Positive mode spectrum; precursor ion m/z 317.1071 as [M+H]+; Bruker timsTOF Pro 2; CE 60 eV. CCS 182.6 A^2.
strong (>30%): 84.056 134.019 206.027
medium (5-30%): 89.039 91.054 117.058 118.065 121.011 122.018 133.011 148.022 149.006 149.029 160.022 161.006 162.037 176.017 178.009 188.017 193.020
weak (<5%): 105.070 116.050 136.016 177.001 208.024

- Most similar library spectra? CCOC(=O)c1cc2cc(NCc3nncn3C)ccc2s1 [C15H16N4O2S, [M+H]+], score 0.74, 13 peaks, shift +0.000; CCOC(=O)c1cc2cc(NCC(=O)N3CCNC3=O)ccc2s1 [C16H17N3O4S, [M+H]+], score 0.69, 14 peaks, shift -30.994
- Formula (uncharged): C15H16N4O2S
- Which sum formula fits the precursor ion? C15H17N4O2S+
- Main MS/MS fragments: 206.027 C10H8NO2S+, 134.019 C8H6S+, 84.056 C3H6N3+
- Predicted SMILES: CCOC(=O)c1cc2cc(NCc3ncnn3C)ccc2s1
- Which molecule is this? ethyl 5-{[(1-methyl-1H-1,2,4-triazol-5-yl)methyl]amino}-1-benzothiophene-2-carboxylate
